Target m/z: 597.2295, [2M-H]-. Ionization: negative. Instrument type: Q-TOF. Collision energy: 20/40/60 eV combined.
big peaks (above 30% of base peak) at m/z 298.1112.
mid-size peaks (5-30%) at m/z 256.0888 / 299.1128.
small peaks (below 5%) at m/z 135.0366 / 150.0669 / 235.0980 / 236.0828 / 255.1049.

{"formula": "C15H14FN5O", "precursor_ion": "C30H27F2N10O2-", "smiles": "N#Cc1ccc(N2CCC(c3cc(O)nc(N)n3)C2)c(F)c1"}
